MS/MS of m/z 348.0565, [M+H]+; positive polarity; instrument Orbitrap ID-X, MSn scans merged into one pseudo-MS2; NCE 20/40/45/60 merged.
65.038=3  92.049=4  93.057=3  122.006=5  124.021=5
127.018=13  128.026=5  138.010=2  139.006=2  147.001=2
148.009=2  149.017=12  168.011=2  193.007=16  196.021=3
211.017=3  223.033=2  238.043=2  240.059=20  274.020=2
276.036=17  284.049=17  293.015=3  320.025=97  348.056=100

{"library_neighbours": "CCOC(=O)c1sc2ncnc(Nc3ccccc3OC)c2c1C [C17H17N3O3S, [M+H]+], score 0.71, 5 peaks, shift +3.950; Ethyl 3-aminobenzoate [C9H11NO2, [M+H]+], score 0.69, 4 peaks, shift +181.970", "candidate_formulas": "C16H14ClN3O2S (-0.9 ppm), C16H11ClF5N (-2.3 ppm), C9H14ClN9S2 (-2.8 ppm), C17H6F5N3 (+3.0 ppm); 55 CHNOPSFCl formulas within 5 ppm", "formula": "C16H14ClN3O2S", "precursor_ion": "C16H15ClN3O2S+", "smiles": "CCOC(=O)c1sc2ncnc(Nc3ccc(Cl)cc3)c2c1C"}
